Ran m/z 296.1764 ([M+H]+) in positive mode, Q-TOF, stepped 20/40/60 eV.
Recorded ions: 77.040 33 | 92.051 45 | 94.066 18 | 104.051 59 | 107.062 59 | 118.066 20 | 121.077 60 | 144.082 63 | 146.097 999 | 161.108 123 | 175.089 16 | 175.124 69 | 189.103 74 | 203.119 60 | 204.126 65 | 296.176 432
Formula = C18H21N3O
Smiles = c1ccccc1N1CCCC(N(C)Cc2ccccn2)C1=O
